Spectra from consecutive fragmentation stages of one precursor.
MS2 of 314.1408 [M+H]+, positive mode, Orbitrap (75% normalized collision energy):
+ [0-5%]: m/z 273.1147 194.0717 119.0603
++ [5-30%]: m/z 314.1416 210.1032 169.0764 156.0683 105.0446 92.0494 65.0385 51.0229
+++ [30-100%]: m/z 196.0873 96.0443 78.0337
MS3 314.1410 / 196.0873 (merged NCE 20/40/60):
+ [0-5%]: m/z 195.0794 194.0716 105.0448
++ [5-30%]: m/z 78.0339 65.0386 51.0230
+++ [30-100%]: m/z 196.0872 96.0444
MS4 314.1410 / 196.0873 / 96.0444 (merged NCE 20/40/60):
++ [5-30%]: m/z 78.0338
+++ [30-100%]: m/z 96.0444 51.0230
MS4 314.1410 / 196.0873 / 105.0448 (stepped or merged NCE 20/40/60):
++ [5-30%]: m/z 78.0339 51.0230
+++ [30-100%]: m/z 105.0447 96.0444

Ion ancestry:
C19H16N5+, minus C7H6N2 gives C12H10N3+
- Determine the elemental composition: C19H15N5
- 2D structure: c1cc2c(ccn2-c2nc(-c3ccccn3)nc3c2CCC3)cn1
